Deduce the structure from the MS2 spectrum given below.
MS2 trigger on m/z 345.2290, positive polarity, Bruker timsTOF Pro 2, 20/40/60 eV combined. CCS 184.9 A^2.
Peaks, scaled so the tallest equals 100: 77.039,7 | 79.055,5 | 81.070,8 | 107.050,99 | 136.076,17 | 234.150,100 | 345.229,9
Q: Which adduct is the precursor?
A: [M+H]+
Q: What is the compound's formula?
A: C19H28N4O2
Q: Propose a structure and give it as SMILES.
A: CCn1c(C)nnc1CN(Cc1cccc(O)c1)C1CCC(O)CC1
